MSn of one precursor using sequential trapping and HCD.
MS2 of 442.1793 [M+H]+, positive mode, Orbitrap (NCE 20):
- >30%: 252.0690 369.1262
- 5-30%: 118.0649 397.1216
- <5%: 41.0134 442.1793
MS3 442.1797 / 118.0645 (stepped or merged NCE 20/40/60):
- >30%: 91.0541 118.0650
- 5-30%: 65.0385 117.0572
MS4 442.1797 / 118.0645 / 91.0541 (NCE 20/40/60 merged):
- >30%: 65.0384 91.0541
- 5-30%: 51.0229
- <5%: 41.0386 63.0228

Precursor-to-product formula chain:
C23H28N3O4S+, minus C15H20N2O4S gives C8H8N+, minus CHN gives C7H7+
formula: C23H27N3O4S
smiles: CCNC(=O)C1Cc2ccccc2N1C(=O)c1ccc(S(=O)(=O)N2CCCCC2)cc1
